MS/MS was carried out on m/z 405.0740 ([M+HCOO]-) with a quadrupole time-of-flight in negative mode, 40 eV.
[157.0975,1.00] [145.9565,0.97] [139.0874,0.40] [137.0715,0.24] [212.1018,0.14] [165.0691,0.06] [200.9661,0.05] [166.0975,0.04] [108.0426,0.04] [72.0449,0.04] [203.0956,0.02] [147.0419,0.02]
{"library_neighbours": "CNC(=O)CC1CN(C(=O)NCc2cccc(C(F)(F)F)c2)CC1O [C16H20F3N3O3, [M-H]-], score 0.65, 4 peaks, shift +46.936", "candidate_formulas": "C14H18Cl2N4O3 (+0.6 ppm), C18H17FN2OS2 (-2.3 ppm), C11H19F6O2PS (+2.9 ppm), C20H21ClS2 (-4.2 ppm), C17H16ClF3O3 (+5.0 ppm); 139 CHNOPSFCl formulas within 10 ppm", "formula": "C14H18Cl2N4O3", "smiles": "CNC(=O)CC1CN(C(=O)NCc2c(Cl)cncc2Cl)CC1O"}
